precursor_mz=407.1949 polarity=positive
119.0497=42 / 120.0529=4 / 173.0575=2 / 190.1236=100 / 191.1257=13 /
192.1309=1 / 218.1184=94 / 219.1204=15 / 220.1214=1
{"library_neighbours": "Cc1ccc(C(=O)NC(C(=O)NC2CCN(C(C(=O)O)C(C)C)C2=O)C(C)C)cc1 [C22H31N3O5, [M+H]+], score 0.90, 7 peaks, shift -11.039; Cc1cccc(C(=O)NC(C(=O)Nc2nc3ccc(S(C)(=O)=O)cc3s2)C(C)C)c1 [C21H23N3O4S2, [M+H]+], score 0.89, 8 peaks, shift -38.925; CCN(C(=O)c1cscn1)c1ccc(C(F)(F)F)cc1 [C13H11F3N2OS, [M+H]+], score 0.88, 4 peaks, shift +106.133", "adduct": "[M+H]+", "candidate_formulas": "C25H27FN2S (-0.7 ppm), C22H25F3N2O2 (+2.0 ppm), C20H30F3O3P (-2.1 ppm), C15H33F2N2O4PS (+2.3 ppm), C14H33ClFN4O4P (-8.8 ppm); 117 CHNOPSFCl formulas within 10 ppm", "formula": "C22H25F3N2O2", "precursor_ion": "C22H26F3N2O2+", "groups": "amide; benzene ring; trifluoromethyl", "smiles": "Cc1ccccc1C(=O)NC(C(=O)NC(C)c1cccc(C(F)(F)F)c1)C(C)C", "instrument": "Bruker timsTOF Pro 2", "collision_energy": "20 eV", "ccs": "276.5"}
